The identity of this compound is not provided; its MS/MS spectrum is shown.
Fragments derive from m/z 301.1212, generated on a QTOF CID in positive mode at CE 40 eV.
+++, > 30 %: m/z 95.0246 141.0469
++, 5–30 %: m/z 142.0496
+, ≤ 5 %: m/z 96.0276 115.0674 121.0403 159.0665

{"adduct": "[M+H]+", "formula": "C14H13FN6O", "groups": "amide, benzene ring, pyrazole", "smiles": "O=C(Nc1ccc(-n2nccn2)cc1)c1cnn(CCF)c1"}
